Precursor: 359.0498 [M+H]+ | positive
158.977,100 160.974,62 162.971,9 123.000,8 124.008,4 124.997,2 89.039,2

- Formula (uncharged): C14H16Cl2N4OS
- Resolved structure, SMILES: CCc1nnc(NC(=O)CN(C)Cc2ccc(Cl)cc2Cl)s1
- Instrument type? Bruker timsTOF Pro 2
- Energy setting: 60 eV
- Collision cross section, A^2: 180.5
